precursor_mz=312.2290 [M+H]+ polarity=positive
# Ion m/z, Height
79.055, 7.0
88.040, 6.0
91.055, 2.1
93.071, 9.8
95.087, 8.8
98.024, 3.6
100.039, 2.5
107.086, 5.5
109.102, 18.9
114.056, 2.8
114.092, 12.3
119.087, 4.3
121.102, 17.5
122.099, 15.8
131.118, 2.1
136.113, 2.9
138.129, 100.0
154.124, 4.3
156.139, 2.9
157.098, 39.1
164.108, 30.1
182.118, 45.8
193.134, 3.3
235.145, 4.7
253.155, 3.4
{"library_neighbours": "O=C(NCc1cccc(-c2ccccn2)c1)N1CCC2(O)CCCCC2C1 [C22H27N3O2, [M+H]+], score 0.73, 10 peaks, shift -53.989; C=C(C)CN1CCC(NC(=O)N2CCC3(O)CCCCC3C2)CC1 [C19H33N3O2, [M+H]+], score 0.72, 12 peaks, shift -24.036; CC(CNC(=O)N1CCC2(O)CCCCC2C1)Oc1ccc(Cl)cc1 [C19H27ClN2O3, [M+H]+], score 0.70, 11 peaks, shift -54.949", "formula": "C16H29N3O3", "rdbe": "4", "groups": "amide; alcohol; urea; piperidine", "smiles": "CCCNC(=O)CCNC(=O)N1CCC2(O)CCCCC2C1", "name": "3-[(4a-hydroxy-decahydroisoquinoline-2-carbonyl)amino]-N-propylpropanamide", "instrument": "Bruker timsTOF Pro 2", "collision_energy": "40 eV", "ccs": "181.1"}
